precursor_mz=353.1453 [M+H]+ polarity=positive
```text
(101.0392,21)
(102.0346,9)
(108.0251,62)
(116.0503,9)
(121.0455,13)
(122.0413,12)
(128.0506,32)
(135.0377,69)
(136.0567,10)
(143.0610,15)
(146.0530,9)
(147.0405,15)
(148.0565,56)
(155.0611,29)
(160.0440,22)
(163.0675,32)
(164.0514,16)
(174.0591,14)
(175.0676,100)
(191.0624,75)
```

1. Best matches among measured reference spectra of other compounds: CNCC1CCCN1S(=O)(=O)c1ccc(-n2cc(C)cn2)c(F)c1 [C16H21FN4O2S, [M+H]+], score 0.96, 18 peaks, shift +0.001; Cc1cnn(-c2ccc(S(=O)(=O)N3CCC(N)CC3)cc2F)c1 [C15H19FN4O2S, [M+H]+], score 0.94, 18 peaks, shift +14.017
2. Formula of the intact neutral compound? C16H21FN4O2S
3. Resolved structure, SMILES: N1(S(=O)(=O)c2ccc(-n3cc(C)cn3)c(F)c2)CCC(CN)CC1
4. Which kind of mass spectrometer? Bruker timsTOF Pro 2
5. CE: 60 eV
